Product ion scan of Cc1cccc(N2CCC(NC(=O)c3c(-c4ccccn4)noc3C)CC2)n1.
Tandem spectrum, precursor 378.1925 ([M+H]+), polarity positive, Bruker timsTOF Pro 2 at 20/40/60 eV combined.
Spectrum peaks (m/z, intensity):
- above 30% of base peak: 121.077 [C7H9N2+] 187.051 [C10H7N2O2+] 378.194 [C21H24N5O2+]
- 5-30%: 78.035 [C5H4N+] 92.051 [C6H6N+] 145.041 [C8H5N2O+] 147.093 [C9H11N2+] 175.124 [C11H15N2+]
- below 5%: 117.045 [C7H5N2+]
Ion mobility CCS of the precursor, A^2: 191.9
